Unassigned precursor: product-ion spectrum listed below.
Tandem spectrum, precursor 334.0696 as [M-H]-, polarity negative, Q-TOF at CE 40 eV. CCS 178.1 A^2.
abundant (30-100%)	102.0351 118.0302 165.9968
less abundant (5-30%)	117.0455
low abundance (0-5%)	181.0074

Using [M-H]-, the arithmetic 334.0696 + 1.0073 gives 335.0769 Da for M.
Candidates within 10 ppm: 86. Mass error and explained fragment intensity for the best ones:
C15H17N3O2S2 +2.0 ppm, 100%
C9H15Cl2N9O -2.3 ppm, 100%
C13H14N5O4P -4.4 ppm, 100%
No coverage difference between C15H17N3O2S2 and C9H15Cl2N9O was observed; formula = C15H17N3O2S2 (+2.0 ppm, RDBE 9).
Diagnostic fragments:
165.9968 C7H4NO2S-, loss of C8H12N2S
102.0351 C7H4N-, loss of C8H12N2O2S2
Bond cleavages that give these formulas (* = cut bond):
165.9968 *S(=O)(=O)c1ccc(C#N)cc1
102.0351 *c1ccc(C#N)cc1
Result: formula C15H17N3O2S2, SMILES CN(C)C(CNS(=O)(=O)c1ccc(C#N)cc1)c1cccs1
